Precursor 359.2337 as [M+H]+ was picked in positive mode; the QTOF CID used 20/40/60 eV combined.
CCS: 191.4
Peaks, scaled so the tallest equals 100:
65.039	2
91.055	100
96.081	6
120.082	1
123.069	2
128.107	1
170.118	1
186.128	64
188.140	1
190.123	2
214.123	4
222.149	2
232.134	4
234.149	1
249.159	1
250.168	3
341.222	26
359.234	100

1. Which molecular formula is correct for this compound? C21H30N2O3
2. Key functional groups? amide; alcohol; tertiary amine; benzene ring; piperidine
3. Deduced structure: O=C(CC1(O)CCCN(Cc2ccccc2)C1)N1CC2(CCCOC2)C1
4. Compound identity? 2-(1-benzyl-3-hydroxypiperidin-3-yl)-1-{6-oxa-2-azaspiro[3.5]nonan-2-yl}ethan-1-one
